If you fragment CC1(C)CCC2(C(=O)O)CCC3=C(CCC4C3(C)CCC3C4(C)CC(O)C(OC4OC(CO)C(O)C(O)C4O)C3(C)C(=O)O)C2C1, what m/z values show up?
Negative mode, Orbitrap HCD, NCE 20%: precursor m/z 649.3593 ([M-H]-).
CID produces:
strong (>30%): 59.0133 [C2H3O2-] 71.0134 [C3H3O2-] 89.0238 [C3H5O3-] 101.0239 [C4H5O3-] 119.0342 [C4H7O4-] 179.0551 [C6H11O6-] 425.3057 [C28H41O3-] 649.3592
